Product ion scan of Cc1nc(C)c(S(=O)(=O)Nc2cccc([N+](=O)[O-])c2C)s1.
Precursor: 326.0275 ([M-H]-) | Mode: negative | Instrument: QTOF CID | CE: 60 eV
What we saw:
high (over 30%): 70.9969. mid (5 to 30%): 112.0235 / 69.9890. low (up to 5%): 92.0512 / 151.0531.
